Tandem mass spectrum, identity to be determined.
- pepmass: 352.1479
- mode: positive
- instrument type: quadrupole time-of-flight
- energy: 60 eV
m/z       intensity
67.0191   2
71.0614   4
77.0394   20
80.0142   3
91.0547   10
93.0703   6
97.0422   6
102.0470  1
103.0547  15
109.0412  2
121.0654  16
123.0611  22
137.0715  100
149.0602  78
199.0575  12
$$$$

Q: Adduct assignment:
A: [M+H]+
Q: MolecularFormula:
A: C17H19F2N3O3
Q: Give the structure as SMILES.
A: Cc1cc(C(=O)NCc2cc3n(n2)CCCO3)cc(C)c1OC(F)F
Q: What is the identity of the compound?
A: 4-(difluoromethoxy)-3,5-dimethyl-N-({5H,6H,7H-pyrazolo[3,2-b][1,3]oxazin-2-yl}methyl)benzamide
